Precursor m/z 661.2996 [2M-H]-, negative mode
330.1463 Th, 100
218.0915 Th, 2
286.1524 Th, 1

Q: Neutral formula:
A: C17H21N3O4
Q: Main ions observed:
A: 330.1463 C17H20N3O4-
Q: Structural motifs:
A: carboxylic acid; amide; furan; pyrazole
Q: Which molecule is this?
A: 2-(1-{5-[(3,5-dimethyl-1H-pyrazol-1-yl)methyl]furan-2-amido}cyclobutyl)acetic acid
Q: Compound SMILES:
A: C(c1ccc(C(=O)NC2(CC(=O)O)CCC2)o1)n1nc(C)cc1C
Q: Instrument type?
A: Bruker timsTOF Pro 2
Q: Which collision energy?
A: 40 eV
Q: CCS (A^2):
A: 258.5
